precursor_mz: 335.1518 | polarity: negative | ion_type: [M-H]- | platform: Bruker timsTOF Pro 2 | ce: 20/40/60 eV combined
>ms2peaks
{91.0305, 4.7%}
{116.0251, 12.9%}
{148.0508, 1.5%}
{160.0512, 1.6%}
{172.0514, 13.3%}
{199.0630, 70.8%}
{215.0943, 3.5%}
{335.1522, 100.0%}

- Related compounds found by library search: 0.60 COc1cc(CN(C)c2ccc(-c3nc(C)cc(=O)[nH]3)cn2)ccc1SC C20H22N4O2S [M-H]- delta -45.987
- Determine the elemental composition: C19H20N4O2
- Note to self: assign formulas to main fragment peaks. 215.0943 C11H11N4O-, 199.0630 C10H7N4O-, 172.0514 C9H6N3O-, 91.0305 C5H3N2-
- Output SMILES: COc1ccc(CNc2ccc(-c3nc(C)cc(=O)[nH]3)cn2)cc1C
- What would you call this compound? 2-(6-{[(4-methoxy-3-methylphenyl)methyl]amino}pyridin-3-yl)-6-methyl-3,4-dihydropyrimidin-4-one
